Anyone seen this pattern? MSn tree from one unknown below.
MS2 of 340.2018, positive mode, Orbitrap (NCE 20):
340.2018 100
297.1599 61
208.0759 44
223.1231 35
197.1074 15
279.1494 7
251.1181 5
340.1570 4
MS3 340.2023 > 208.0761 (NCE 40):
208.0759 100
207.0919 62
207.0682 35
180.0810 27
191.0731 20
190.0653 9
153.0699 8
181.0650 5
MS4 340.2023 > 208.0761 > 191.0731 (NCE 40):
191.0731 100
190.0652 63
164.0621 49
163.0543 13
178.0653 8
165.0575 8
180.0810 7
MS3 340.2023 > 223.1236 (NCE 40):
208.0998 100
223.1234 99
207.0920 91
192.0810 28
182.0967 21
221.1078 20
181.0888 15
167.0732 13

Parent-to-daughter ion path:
C20H26N3O2+ -(C6H16N2O)-> C14H10NO+ -(HO)-> C14H9N+
C20H26N3O2+ -(C5H11NO2)-> C15H15N2+
{"adduct": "[M+H]+", "formula": "C20H25N3O2", "smiles": "CCC(CO)NC(=O)C1C=C2c3cccc4[nH]cc(c34)CC2N(C)C1", "name": "methylergonovine"}
